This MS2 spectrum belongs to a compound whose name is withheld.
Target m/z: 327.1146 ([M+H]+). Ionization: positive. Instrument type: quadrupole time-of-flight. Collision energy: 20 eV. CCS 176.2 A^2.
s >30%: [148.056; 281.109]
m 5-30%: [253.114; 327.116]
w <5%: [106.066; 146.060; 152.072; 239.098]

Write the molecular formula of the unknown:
C18H15FN2O3
Output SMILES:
O=C(O)Cc1cccc(NC(=O)Cc2c[nH]c3ccc(F)cc23)c1
